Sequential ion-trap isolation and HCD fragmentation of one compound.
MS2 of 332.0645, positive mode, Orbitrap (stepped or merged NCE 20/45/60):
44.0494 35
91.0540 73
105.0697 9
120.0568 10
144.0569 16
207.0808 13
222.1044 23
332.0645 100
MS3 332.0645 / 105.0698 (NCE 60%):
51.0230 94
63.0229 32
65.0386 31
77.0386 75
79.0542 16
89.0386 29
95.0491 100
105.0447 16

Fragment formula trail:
C17H19BrNO+, minus C9H10BrNO gives C8H9+
Adduct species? [M+H]+
Elemental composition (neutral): C17H18BrNO
Suggested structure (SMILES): CN1CCc2cc(Br)c(O)cc2C(c2ccccc2)C1
